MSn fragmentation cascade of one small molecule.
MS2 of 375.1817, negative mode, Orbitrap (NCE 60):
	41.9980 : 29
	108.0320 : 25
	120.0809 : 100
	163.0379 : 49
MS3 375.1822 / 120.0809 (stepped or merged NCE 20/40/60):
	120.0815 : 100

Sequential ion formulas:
C22H23N4O2-, minus C14H13N3O2 gives C8H10N-
Question: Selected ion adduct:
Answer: [M-H]-
Question: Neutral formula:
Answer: C22H24N4O2
Question: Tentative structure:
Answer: Cc1cccc(C)c1NC(=O)CNC(=O)c1cnn(Cc2ccccc2)c1C
